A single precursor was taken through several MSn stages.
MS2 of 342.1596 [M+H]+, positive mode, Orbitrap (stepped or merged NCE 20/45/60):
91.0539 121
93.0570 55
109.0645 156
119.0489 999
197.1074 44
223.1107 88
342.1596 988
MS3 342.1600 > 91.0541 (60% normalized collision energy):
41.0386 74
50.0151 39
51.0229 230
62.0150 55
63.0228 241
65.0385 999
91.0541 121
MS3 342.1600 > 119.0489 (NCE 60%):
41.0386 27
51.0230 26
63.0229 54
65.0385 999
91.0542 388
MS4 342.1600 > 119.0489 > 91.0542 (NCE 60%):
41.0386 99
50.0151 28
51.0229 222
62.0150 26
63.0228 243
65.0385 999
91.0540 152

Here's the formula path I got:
C22H20N3O+ -(C15H13N3O)-> C7H7+
C22H20N3O+ -(C14H13N3)-> C8H7O+ -(CO)-> C7H7+
Predicted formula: C22H19N3O. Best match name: 3-methyl-N-{7-methyl-2-phenylimidazo[1,2-a]pyridin-3-yl}benzamide. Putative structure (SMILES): Cc1cccc(C(=O)Nc2c(-c3ccccc3)nc3cc(C)ccn23)c1.
